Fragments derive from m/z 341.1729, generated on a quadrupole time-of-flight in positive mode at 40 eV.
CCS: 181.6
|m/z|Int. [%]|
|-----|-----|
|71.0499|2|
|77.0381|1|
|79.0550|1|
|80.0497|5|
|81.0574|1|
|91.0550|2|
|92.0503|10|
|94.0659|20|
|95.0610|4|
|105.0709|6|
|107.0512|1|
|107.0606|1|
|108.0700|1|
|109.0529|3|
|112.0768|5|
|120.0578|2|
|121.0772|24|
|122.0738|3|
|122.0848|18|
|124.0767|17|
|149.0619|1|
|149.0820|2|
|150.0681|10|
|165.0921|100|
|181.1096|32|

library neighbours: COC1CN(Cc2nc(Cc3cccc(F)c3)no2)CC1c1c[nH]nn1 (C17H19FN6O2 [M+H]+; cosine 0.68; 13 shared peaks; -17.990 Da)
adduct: [M+H]+
formula: C17H20N6O2
diagnostic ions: 91.0550 = benzyl/tropylium
smiles: COC1CN(Cc2nc(Cc3ccccc3)no2)CC1c1c[nH]nn1
